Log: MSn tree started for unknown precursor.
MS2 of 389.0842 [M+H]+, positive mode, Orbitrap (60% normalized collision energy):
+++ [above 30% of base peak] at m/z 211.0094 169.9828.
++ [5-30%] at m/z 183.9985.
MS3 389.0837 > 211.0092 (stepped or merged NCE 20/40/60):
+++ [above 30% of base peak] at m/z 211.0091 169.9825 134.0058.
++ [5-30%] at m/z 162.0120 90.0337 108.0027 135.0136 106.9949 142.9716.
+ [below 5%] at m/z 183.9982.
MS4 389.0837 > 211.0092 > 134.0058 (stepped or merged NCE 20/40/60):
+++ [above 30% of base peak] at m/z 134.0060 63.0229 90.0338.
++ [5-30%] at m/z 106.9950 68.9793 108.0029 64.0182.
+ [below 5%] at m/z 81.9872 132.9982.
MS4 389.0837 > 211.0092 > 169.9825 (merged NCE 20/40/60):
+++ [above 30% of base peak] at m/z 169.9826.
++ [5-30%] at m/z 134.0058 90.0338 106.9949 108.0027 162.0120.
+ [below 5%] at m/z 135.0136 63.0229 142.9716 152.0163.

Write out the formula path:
C18H18ClN4O2S+ -(C9H10N2O2)-> C9H8ClN2S+ -(C2H4ClN)-> C7H4NS+
C18H18ClN4O2S+ -(C9H10N2O2)-> C9H8ClN2S+ -(C2H3N)-> C7H5ClNS+
1. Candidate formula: C18H17ClN4O2S
2. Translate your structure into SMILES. CC(=O)Nc1ccc(NC(=O)CN(C)c2nc3c(Cl)cccc3s2)cc1
